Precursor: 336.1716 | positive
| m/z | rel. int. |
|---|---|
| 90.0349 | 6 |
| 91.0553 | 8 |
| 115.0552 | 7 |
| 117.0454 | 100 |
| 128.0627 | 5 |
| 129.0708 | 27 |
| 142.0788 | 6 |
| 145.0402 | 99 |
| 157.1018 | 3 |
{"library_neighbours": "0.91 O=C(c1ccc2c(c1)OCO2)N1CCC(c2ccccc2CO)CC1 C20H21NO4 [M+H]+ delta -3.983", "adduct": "[M+H]+", "candidate_formulas": "C14H27Cl2N5 (-0.1 ppm), C17H22FN3O3 (-0.6 ppm), C20H21N3O2 (+2.8 ppm), C14H23F2N3O4 (-4.0 ppm), C13H18FN9O (+7.4 ppm); 36 CHNOPSFCl formulas within 10 ppm", "formula": "C20H21N3O2", "fragments": "145.0402 C8H5N2O+, 129.0708 C10H9+, 117.0454 C7H5N2+", "diagnostic_ions": "91.0553 = benzyl/tropylium", "smiles": "c1ccccc1C1CC(CO)(CNC(=O)c2cc3cccn3cn2)C1", "instrument": "Bruker timsTOF Pro 2", "collision_energy": "40 eV", "ccs": "185.8"}
